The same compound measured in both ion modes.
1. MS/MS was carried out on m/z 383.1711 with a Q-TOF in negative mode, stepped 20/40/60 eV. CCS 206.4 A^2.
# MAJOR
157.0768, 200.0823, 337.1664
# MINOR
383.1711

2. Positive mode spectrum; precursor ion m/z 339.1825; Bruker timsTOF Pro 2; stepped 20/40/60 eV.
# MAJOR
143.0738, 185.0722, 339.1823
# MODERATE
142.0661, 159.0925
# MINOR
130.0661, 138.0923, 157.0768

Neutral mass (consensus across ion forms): 338.1729 from 383.1711 as [M+HCOO]-; 338.1752 from 339.1825 as [M+H]+
FORMULA	C19H22N4O2
FRAGMENTS	from the [M+HCOO]- precursor, 337.1664 C19H21N4O2-, 200.0823 C11H10N3O-, 157.0768 C10H9N2-
SMILES	CCc1noc(CC)c1CNC(=O)NCc1ccc2ncccc2c1
